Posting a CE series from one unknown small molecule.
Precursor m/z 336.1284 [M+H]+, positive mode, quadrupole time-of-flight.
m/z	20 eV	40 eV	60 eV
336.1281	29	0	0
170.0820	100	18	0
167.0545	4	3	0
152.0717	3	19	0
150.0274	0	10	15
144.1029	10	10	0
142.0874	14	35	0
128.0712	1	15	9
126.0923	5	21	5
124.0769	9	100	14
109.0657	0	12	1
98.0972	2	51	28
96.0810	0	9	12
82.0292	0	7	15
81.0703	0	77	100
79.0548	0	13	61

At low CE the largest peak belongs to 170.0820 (C8H12NO3+); by high CE, 81.0703 (C6H9+) is largest.
FRAGMENTS	170.0820 C8H12NO3+, 150.0274 C4H3F3N3+, 144.1029 C7H14NO2+, 142.0874 C7H12NO2+, 128.0712 C6H10NO2+, 126.0923 C7H12NO+, 98.0972 C6H12N+, 96.0810 C6H10N+
FORMULA	C12H16F3N5O3
SMILES	CC1CN(C(=O)NCc2nc(C(F)(F)F)n[nH]2)CCC1C(=O)O
